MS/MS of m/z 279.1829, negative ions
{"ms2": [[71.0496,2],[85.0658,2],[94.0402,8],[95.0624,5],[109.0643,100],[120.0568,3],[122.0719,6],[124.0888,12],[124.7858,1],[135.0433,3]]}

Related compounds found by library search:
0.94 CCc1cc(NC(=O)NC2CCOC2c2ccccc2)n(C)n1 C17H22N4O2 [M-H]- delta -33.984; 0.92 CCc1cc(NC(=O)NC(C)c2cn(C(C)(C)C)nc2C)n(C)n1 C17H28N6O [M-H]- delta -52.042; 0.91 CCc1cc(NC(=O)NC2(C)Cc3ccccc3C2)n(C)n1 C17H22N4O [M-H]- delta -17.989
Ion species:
[M-H]-
Which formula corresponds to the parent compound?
C14H24N4O2
Fragment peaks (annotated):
124.0888 C6H10N3-, 109.0643 C7H9O-, 94.0402 C4H4N3-
Which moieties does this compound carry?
urea; morpholine; pyrazole
SMILES:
CCc1cc(NC(=O)N2CCOC(C)(CC)C2)n(C)n1
Which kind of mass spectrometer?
Bruker timsTOF Pro 2
CE:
60 eV
CCS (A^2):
174.9
